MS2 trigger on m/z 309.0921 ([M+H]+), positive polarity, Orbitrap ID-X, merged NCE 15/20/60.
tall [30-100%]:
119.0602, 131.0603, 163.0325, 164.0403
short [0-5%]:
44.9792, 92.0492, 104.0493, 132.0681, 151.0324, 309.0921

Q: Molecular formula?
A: C15H12N6S
Q: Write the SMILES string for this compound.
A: c1ccc(-n2nnnc2SCc2nc3ccccc3[nH]2)cc1
